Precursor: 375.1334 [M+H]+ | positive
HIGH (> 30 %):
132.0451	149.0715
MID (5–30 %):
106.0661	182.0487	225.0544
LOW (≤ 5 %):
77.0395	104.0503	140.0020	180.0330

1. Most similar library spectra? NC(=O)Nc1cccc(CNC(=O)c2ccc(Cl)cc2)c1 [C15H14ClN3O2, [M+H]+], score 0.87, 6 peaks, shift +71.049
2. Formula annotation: C17H19ClN6O2
3. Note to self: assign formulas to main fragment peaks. 182.0487 C8H9ClN3+, 149.0715 C8H9N2O+, 132.0451 C8H6NO+
4. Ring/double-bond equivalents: 11
5. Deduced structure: NC(=O)Nc1cccc(CNC(=O)c2nc(N3CCCC3)ncc2Cl)c1
6. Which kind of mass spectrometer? Bruker timsTOF Pro 2
7. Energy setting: 40 eV
8. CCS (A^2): 184.6
